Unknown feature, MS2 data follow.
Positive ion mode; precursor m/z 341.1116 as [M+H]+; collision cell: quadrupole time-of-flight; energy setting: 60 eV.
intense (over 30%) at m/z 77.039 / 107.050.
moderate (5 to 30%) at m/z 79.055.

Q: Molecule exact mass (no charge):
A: 340.1035
Q: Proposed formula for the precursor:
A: C16H16F3N2O3+
Q: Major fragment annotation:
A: 107.050 C7H7O+; 79.055 C6H7+; 77.039 C6H5+
Q: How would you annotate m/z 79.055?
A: C6H7+
Q: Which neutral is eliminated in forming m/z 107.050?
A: C9H9F3N2O2
Q: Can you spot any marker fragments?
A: 77.039 = phenyl
Q: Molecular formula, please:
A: C16H15F3N2O3
Q: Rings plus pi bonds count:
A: 9
Q: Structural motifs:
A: amide; phenol; benzene ring; pyridine; trifluoromethyl
Q: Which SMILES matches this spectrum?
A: CN(Cc1cccc(O)c1)C(=O)c1cccc(OCC(F)(F)F)n1
